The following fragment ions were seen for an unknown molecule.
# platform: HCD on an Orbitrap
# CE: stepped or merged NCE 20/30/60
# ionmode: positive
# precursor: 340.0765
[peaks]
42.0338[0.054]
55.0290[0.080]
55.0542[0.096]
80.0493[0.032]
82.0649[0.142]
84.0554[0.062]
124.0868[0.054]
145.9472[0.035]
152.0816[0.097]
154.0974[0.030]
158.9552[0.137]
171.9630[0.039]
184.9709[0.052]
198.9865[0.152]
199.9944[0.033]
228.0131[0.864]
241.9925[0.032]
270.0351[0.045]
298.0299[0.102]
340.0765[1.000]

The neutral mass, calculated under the [M+H]+ assumption, is 340.0765 - 1.0073 = 339.0692 Da.
The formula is C13H18BrN5O (-0.7 ppm, RDBE 7).
Product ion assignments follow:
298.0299 C10H13BrN5O+, loss of propene (C3H6)
228.0131 C8H11BrN3+, loss of C5H8N2O
198.9865 C7H8BrN2+, loss of C6H11N3O
158.9552 C4H4BrN2+, loss of C9H15N3O
152.0816 C7H10N3O+, loss of C6H9BrN2
82.0649 C5H8N+, loss of C8H11BrN4O
55.0542 C4H7+, loss of C9H12BrN5O
For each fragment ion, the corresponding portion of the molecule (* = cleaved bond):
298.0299 *c1noc(CN2CC(Cn3cc(Br)cn3)C2)n1
228.0131 *CN1CC(Cn2cc(Br)cn2)C1
198.9865 *CC(C*)Cn1cc(Br)cn1
158.9552 *Cn1cc(Br)cn1
This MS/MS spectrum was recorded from C(C)(C)c1noc(CN2CC(Cn3cc(Br)cn3)C2)n1, which has the formula C13H18BrN5O.
